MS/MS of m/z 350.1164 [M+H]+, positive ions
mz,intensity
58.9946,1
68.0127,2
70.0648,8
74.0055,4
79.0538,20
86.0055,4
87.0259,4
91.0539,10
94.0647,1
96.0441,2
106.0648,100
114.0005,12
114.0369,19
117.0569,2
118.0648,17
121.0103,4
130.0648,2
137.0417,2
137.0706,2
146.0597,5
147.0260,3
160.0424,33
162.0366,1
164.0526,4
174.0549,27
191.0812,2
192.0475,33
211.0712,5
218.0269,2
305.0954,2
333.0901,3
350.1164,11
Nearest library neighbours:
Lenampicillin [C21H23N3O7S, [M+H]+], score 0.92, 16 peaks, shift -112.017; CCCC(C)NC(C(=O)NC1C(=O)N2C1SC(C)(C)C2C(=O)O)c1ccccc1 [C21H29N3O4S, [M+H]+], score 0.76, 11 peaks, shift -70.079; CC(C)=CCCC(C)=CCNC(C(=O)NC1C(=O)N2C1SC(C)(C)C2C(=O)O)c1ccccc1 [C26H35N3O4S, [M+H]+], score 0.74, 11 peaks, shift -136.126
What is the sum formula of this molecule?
C16H19N3O4S
Which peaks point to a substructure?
91.0539 = benzyl/tropylium
Molecular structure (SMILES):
O=C1C(NC(=O)C(N)c2ccccc2)C2SC(C)(C)C(C(=O)O)N12
Which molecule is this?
Ampicillin
MS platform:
Orbitrap ID-X
Collision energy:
merged NCE 15/20/60
